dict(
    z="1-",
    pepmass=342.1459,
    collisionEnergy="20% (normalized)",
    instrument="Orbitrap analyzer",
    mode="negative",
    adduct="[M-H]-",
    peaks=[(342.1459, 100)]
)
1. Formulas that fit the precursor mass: C18H21N3O4 (-0.1 ppm), C10H23ClFN7O3 (-0.9 ppm), C15H25ClF3NO2 (+1.7 ppm), C10H25N5O6S (+1.8 ppm), C19H17N7 (-4.0 ppm); 26 CHNOPSFCl formulas within 5 ppm
2. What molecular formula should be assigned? C18H21N3O4
3. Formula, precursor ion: C18H20N3O4-
